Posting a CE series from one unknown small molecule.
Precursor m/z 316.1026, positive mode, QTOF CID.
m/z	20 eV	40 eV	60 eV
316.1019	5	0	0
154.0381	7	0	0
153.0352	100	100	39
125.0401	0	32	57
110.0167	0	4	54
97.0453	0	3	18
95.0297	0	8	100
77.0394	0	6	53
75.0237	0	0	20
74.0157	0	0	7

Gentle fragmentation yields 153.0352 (C8H6FO2+) as the main ion, while stronger fragmentation makes 95.0297 (C6H4F+) the main ion.
adduct	[M+H]+
formula	C14H18FNO4S
name	N-[(1,1-dioxo-1lambda6-thiolan-3-yl)methyl]-4-fluoro-3-methoxy-N-methylbenzamide
smiles	COc1cc(C(=O)N(C)CC2CCS(=O)(=O)C2)ccc1F
